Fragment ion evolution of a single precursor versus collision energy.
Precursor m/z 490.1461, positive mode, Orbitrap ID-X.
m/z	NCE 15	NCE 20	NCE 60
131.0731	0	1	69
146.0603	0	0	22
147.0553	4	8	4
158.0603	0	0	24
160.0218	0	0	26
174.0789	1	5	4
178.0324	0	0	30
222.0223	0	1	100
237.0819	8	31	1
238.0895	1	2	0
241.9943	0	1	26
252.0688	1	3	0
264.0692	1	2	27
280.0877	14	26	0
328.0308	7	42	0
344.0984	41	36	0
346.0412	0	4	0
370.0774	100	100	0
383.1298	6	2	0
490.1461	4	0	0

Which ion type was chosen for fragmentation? [M+H]+
Q: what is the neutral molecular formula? C23H27N3O5S2
Proposed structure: CCCS(=O)(=O)c1c(S(=O)(=O)CCC)c2c(C)cccn2c1C(=O)NN=Cc1ccccc1
